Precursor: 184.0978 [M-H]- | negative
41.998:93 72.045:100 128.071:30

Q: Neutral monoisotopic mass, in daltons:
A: 185.1052
Q: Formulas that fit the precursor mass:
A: C9H15NO3 (-0.6 ppm)
Q: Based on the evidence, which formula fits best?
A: C9H15NO3
Q: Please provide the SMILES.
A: CCC(=O)NC1CCC(C(=O)O)C1
Q: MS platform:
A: Orbitrap ID-X
Q: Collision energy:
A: NCE 60
